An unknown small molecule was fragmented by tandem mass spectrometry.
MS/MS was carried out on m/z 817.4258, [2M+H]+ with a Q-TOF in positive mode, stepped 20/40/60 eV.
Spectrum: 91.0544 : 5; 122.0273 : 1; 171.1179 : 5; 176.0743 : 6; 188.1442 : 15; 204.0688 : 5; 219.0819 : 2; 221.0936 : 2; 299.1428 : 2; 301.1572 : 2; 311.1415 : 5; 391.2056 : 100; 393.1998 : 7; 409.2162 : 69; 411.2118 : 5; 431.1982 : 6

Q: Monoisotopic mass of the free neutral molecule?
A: 408.2083
Q: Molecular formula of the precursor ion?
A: C42H65N4O8S2+
Q: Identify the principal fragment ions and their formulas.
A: 311.1415 C15H23N2O3S+, 188.1442 C13H18N+, 176.0743 C7H14NO2S+, 171.1179 C13H15+, 91.0544 C7H7+
Q: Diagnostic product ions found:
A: 91.0544 = benzyl/tropylium
Q: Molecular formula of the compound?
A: C21H32N2O4S
Q: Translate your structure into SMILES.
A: C1CC(C(=O)N(Cc2ccccc2)CC2(O)CCCC2)CCN1S(=O)(=O)CC
